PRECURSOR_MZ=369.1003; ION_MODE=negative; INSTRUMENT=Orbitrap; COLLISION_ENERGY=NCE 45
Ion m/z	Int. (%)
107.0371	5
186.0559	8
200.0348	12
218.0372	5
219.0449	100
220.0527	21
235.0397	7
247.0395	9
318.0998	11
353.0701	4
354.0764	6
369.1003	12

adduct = [M-H]-
formula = C20H19ClN2O3
class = Benzenoids > Benzene and substituted derivatives > Anilides
smiles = c1cc(OC)ccc1NC(=O)c1ccc(NC2=C(C)C(=O)CC2)c(Cl)c1
